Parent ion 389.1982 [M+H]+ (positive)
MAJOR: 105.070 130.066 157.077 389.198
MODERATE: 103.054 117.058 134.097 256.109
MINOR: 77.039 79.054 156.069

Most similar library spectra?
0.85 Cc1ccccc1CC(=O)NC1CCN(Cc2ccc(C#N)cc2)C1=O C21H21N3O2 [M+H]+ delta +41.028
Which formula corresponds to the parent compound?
C23H24N4O2
Annotated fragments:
256.109 C14H14N3O2+; 157.077 C10H9N2+; 134.097 C9H12N+; 130.066 C9H8N+; 105.070 C8H9+
Annotation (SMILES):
O=C(NCc1ccccc1-n1cccn1)C1CC(=O)N(CCc2ccccc2)C1
MS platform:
Bruker timsTOF Pro 2
Which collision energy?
stepped 20/40/60 eV
Collision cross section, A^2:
188.3
